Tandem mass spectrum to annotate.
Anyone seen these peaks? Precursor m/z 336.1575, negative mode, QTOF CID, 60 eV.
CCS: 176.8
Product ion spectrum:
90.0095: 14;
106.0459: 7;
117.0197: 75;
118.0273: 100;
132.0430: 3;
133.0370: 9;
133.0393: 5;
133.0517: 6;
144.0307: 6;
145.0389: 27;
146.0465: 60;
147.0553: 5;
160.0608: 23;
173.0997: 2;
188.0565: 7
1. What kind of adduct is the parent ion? [M-H]-
2. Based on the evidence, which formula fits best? C17H19N7O
3. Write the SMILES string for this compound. CN(CC(=O)N(Cc1ccccn1)C1CC1)c1ncnc2nc[nH]c12
